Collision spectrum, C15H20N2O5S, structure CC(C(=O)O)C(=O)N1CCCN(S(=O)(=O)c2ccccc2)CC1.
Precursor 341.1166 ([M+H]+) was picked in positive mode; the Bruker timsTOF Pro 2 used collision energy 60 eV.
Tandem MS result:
mz | intensity
70.0654 | 7
77.0388 | 100
83.0130 | 15
98.0847 | 4
99.0924 | 5
125.0066 | 3
126.0798 | 3
141.0006 | 9
Ion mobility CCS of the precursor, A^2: 170.7
